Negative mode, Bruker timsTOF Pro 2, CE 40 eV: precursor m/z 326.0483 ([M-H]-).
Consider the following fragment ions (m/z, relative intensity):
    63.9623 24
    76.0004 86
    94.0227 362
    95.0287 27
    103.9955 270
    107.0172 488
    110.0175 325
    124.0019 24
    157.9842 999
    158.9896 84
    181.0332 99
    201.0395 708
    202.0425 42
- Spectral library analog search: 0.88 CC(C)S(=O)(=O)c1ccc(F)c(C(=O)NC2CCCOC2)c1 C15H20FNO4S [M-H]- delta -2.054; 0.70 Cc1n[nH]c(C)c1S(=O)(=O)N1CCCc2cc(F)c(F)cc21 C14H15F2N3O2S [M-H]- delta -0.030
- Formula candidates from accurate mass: C10H8ClF2N9 (-1.1 ppm), C12H13F4NO3S (+1.1 ppm), C11H19Cl2N3O2S (-5.9 ppm), C12H8F3N5O3 (-7.2 ppm), C11H19FNO3PS2 (+8.5 ppm); 78 CHNOPSFCl formulas within 10 ppm
- Formula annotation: C12H13F4NO3S
- Major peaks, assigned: 201.0395 C9H10FO2S-, 181.0332 C9H9O2S-, 157.9842 C6H3FO2S-, 107.0172 C3H7O2S-, 103.9955 C3F2NO-, 94.0227 C6H3F-, 76.0004 C2F2N-
- Give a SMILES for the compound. CC(C)S(=O)(=O)c1ccc(F)c(C(=O)NCC(F)(F)F)c1
